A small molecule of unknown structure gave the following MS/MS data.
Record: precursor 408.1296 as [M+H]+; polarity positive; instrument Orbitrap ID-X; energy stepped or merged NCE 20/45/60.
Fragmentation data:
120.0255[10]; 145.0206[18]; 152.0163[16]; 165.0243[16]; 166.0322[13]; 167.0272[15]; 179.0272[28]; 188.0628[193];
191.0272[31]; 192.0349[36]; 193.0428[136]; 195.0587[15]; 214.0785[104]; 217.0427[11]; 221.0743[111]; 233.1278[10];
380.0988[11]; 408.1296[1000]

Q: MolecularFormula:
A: C18H19F2N5O2S
Q: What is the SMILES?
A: CCOc1cccc2sc(N3CCN(c4nc(C(F)F)cc(=O)[nH]4)CC3)nc12
